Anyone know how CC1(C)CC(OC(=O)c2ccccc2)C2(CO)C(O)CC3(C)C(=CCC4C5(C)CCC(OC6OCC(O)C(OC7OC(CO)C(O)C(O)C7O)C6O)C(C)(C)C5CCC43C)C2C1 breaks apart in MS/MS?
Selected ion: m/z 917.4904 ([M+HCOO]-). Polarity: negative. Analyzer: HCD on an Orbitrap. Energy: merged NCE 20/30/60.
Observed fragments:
59.0135 20.2 = C2H3O2-, 71.0134 87.1 = C3H3O2-, 73.0292 34.5 = C3H5O2-, 85.0291 32.0 = C4H5O2-, 89.0241 29.8 = C3H5O3-
101.0241 100.0 = C4H5O3-, 113.0241 66.6 = C5H5O3-, 121.0292 90.1 = C7H5O2-, 131.0344 18.7 = C5H7O4-, 161.0452 67.0 = C6H9O5-
